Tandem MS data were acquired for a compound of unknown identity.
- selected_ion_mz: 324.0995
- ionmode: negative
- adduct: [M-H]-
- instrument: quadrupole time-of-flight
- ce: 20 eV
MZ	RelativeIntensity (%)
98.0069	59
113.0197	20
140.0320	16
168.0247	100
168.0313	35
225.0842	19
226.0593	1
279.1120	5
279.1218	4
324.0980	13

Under [M-H]-, neutral M equals 324.0995 + 1.0073 = 325.1068 Da.
Of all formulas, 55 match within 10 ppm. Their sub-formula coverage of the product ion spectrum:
C10H15N9O2S -0.5 ppm, 98%
C15H17F2N3OS +2.3 ppm, 98%
C13H22F2NO2PS -2.8 ppm, 100%
The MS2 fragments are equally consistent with C15H17F2N3OS and with C13H22F2NO2PS; C15H17F2N3OS is the formula (+2.3 ppm, RDBE 8).
Taking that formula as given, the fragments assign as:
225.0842 C11H11F2N2O-, loss of C4H5NS
140.0320 C7H4F2N-, loss of C8H12N2OS
98.0069 C4H4NS-, loss of C11H12F2N2O
Annotation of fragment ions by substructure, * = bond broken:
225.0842 *C(CC)NC(=O)NCc1cc(F)cc(F)c1
140.0320 *NCc1cc(F)cc(F)c1
98.0069 *c1nc(C)cs1
Compound: 1-[(3,5-difluorophenyl)methyl]-3-[1-(4-methyl-1,3-thiazol-2-yl)propyl]urea. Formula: C15H17F2N3OS. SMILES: CCC(NC(=O)NCc1cc(F)cc(F)c1)c1nc(C)cs1.
No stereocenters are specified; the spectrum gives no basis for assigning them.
